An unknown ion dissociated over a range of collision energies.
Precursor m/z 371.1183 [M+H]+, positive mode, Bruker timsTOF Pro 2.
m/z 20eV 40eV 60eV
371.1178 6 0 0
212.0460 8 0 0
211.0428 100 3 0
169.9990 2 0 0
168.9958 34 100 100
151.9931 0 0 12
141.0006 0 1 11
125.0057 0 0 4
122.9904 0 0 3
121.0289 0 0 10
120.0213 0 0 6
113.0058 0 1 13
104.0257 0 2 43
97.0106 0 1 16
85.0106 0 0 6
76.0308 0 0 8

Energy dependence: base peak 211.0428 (C10H11O3S+) at low CE -> 168.9958 (C7H5O3S+) at high CE.
{"fragments": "211.0428 C10H11O3S+; 168.9958 C7H5O3S+; 141.0006 C6H5O2S+; 113.0058 C5H5OS+; 97.0106 C5H5S+", "formula": "C18H18N4O3S", "smiles": "CCCS(=O)(=O)c1ccccc1C(=O)Nc1cccc(-c2nnc[nH]2)c1"}
